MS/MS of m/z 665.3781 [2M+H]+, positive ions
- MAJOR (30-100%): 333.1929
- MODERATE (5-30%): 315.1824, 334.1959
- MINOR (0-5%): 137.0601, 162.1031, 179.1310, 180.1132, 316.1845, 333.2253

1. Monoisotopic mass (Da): 332.1848
2. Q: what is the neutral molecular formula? C17H24N4O3
3. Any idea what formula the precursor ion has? C34H49N8O6+
4. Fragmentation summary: 333.1929 C17H25N4O3+, 315.1824 C17H23N4O2+, 137.0601 C8H9O2+
5. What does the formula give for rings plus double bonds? 8
6. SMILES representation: CC(C)c1occc1C(=O)NCC1CC(c2nncn2C)CC1O
7. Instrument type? Bruker timsTOF Pro 2
8. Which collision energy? 40 eV
9. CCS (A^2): 252.3
